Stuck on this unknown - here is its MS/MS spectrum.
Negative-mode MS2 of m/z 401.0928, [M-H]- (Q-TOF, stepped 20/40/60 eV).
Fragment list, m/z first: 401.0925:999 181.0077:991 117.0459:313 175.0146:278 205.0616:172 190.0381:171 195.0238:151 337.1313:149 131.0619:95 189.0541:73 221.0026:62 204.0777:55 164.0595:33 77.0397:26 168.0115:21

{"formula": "C18H18N4O5S", "smiles": "COc1ccc(NC(C)=O)cc1NC(=O)CN1C=Nc2ccccc2S1(=O)=O"}
